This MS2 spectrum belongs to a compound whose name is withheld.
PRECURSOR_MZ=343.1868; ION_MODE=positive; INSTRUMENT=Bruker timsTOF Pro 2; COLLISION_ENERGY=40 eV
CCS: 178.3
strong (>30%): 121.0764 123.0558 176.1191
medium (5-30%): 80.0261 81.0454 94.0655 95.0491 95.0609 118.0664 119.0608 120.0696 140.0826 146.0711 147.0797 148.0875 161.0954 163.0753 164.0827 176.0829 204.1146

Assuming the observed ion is [M+H]+, M is 343.1868 - 1.0073 = 342.1795 Da.
The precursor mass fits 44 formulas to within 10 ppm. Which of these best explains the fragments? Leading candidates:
C12H23ClN10 -0.1 ppm, 100%
C17H22N6O2 -2.6 ppm, 100%
C15H21F3N6 +4.5 ppm, 100%
C14H23FN6O3 -6.0 ppm, 100%
C12H22N8O4 +9.1 ppm, 100%
The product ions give C17H22N6O2 and C12H23ClN10 the same support; formula: C17H22N6O2 (-2.6 ppm, RDBE 10).
Consistent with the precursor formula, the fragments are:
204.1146 C11H14N3O+, loss of C6H9N3O
176.1191 C10H14N3+, loss of C7H9N3O2
148.0875 C8H10N3+, loss of C9H13N3O2
140.0826 C6H10N3O+, loss of C11H13N3O
123.0558 C6H7N2O+, loss of C11H16N4O
121.0764 C7H9N2+, loss of C10H14N4O2
94.0655 C6H8N+, loss of C11H15N5O2
So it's COc1ccc(CNC2CC(=O)N(C3CC3)C2c2ccnn2C)nn1, which fits C17H22N6O2.
